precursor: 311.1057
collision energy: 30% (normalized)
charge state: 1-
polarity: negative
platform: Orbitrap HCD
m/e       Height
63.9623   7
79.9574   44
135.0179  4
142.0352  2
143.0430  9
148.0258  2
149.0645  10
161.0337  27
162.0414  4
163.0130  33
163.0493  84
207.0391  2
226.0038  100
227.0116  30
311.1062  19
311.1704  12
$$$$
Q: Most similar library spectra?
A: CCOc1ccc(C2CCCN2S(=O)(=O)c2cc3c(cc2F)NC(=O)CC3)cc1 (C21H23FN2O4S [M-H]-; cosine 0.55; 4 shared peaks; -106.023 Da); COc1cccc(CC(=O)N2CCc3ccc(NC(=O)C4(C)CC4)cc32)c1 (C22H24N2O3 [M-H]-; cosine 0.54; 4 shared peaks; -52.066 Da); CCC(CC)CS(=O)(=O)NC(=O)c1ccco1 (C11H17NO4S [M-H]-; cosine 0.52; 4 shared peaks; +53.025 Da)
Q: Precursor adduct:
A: [M-H]-
Q: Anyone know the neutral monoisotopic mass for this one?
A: 312.1119
Q: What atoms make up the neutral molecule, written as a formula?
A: C12H19F3N2O2S
Q: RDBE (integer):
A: 3
Q: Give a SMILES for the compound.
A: CC(C)C(C)(C)S(=O)(=O)Cc1cc(C(F)(F)F)nn1C
